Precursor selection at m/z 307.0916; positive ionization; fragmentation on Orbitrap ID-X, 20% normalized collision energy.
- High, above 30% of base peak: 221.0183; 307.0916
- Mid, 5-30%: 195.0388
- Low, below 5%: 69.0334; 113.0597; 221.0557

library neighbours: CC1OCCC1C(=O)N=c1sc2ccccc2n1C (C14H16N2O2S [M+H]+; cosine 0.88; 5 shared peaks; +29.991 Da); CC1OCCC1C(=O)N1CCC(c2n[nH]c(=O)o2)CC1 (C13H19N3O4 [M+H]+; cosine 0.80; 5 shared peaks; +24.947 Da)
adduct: [M+H]+
candidate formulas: C11H18ClF3O4 (-0.8 ppm), C15H15FN2O2S (+1.6 ppm), C12H16F2N2O3S (-2.1 ppm), C14H14N2O6 (-2.8 ppm), C10H11ClN10 (-4.4 ppm); 27 CHNOPSFCl formulas within 5 ppm
formula: C15H15FN2O2S
fragments: 221.0557 C11H10FN2S+, 221.0183 C10H6FN2OS+, 195.0388 C9H8FN2S+, 113.0597 C6H9O2+
smiles: c1(-c2ccc(F)cc2)cnc(NC(=O)C2CCOC2C)s1
